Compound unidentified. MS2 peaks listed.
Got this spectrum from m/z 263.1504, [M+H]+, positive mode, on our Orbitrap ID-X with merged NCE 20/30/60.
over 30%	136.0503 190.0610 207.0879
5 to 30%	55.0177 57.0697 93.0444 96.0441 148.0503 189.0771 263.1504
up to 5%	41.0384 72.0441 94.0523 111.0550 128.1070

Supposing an [M+H]+ ion, M works out to 263.1504 - 1.0073 = 262.1431 Da.
Neutral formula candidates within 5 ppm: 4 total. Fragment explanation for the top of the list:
C13H18N4O2 +0.6 ppm, 100%
C13H26OS2 +2.4 ppm, 19%
C10H19FN4O3 -3.8 ppm, 10%
C8H19ClN8 +3.8 ppm, 80%
Peak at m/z 96.0441: consistent with C5H6NO+ from C13H18N4O2, impossible for C8H19ClN8.
The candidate C13H18N4O2 wins on explained fragment intensity; error +0.6 ppm, RDBE 7.
MS2 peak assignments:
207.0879 C9H11N4O2+, loss of butene (C4H8)
190.0610 C9H8N3O2+, loss of C4H11N
189.0771 C9H9N4O+, loss of C4H10O
148.0503 C7H6N3O+, loss of C6H13NO
136.0503 C6H6N3O+, loss of C7H13NO
96.0441 C5H6NO+, loss of C8H13N3O
57.0697 C4H9+, loss of C9H10N4O2; butyl cation
55.0177 C3H3O+, loss of C10H16N4O
Solution: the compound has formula C13H18N4O2 and SMILES CC(C)(C)NC(=O)CCn1nc2ccccn2c1=O.
